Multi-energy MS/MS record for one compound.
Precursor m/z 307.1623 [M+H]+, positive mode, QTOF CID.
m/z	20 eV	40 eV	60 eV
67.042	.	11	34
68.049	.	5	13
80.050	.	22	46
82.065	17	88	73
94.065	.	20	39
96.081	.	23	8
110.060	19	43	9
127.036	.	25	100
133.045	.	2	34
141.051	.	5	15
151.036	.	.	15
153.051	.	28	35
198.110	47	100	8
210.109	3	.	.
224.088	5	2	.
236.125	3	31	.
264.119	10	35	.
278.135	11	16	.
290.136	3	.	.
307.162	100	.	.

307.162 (C17H21F2N2O+) is most intense at low collision energy but is overtaken by 127.036 (C7H5F2+) at high collision energy.
Question: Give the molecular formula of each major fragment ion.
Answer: 278.135 C16H18F2NO+; 264.119 C15H16F2NO+; 236.125 C14H16F2N+; 198.110 C11H14F2N+; 153.051 C9H7F2+; 151.036 C9H5F2+; 141.051 C8H7F2+; 133.045 C9H6F+
Question: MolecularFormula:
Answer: C17H20F2N2O
Question: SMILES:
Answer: O=C(C1C2CNCC21)N1CCC(c2cccc(F)c2F)CC1
